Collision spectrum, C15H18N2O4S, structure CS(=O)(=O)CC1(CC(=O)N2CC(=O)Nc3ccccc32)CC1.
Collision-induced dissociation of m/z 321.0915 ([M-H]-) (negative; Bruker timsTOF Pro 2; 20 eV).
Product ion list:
# W 0-5%
78.9856 [CH3O2S-] 109.0655 [C7H9O-]
# S 30-100%
147.0563 [C8H7N2O-] 173.0275 [C7H9O3S-] 321.0913 [C15H17N2O4S-]
